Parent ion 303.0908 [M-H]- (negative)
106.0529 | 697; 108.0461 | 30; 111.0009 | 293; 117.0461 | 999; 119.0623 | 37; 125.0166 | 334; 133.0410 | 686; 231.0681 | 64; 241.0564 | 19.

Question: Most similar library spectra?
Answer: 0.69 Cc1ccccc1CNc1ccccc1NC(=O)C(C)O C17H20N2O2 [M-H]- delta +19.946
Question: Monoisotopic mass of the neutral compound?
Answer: 304.0979
Question: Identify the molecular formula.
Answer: C16H17ClN2O2
Question: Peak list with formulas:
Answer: 231.0681 C13H12ClN2-; 133.0410 C7H5N2O-; 125.0166 C7H6Cl-; 119.0623 C7H7N2-; 117.0461 C7H5N2-; 111.0009 C6H4Cl-; 106.0529 C6H6N2-
Question: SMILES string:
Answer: CC(O)C(=O)Nc1ccccc1NCc1ccc(Cl)cc1
Question: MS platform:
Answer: Bruker timsTOF Pro 2
Question: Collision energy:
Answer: 40 eV
Question: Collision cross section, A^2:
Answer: 184.0
